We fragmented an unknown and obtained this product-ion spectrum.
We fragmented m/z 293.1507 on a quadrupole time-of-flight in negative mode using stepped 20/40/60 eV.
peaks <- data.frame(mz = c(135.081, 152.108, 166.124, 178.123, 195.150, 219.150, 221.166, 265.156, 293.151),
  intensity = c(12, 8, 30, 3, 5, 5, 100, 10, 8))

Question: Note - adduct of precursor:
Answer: [M-H]-
Question: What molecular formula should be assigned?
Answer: C15H22N2O4
Question: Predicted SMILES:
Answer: O=C(O)C(=O)N1CCN(C(=O)CC2CC3CCC2C3)CC1
